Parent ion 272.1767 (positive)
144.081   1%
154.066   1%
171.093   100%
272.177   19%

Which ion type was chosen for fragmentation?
[M+H]+
Monoisotopic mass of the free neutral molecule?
271.1685
Proposed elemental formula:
C16H21N3O
What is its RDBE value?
8
Assigned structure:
CC1OCCC1NCc1ccccc1-n1ccc(C)n1
Instrument:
Bruker timsTOF Pro 2
Collision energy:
20 eV
Collision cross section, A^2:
161.7
